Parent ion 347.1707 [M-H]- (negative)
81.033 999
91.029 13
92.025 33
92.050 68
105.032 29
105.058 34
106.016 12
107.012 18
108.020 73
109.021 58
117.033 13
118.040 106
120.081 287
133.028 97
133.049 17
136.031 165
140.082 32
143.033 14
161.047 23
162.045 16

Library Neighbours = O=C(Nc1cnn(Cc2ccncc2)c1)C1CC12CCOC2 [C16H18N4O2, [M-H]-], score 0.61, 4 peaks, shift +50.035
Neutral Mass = 348.1773
Formula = C15H23F3N4O2
Rdbe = 5
Smiles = COCCn1cc(NC(=O)N(CCC(F)(F)F)C2CCCC2)cn1
Name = 1-cyclopentyl-3-[1-(2-methoxyethyl)-1H-pyrazol-4-yl]-1-(3,3,3-trifluoropropyl)urea
Instrument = Bruker timsTOF Pro 2
Collision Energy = 60 eV
Ccs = 186.9
